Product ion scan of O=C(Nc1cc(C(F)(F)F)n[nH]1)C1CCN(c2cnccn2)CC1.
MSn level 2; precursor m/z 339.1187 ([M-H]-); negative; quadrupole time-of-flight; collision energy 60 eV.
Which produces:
81.002(0.10)
82.011(0.67)
94.042(0.04)
100.001(0.05)
102.016(0.14)
130.022(0.15)
149.017(0.02)
150.028(1.00)
176.008(0.16)
CCS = 178.0
